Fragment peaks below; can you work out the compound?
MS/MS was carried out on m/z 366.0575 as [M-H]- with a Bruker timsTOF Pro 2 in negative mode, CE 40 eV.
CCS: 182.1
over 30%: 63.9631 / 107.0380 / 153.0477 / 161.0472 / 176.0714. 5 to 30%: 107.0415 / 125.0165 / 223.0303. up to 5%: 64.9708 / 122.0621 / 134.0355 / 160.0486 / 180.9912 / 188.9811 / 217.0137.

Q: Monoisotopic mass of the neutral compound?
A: 367.0645
Q: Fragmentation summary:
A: 176.0714 C10H10NO2-; 161.0472 C9H7NO2-; 125.0165 C7H6Cl-; 107.0380 C6H5NO-; 63.9631 O2S-
Q: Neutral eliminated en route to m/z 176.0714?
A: C7H7ClO2S
Q: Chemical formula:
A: C17H18ClNO4S
Q: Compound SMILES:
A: COc1ccccc1NC(=O)C(C)S(=O)(=O)Cc1cccc(Cl)c1
